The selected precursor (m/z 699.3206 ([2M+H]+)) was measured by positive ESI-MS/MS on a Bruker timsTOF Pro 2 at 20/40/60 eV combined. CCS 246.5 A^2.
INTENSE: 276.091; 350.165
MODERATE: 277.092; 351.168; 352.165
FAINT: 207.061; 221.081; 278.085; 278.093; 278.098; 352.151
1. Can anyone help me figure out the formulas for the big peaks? 276.091 C12H14N5OS+
2. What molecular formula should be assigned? C16H23N5O2S
3. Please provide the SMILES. CC(C)(C)S(=O)(=O)c1ccc(N2CCC(n3cncn3)CC2)cn1
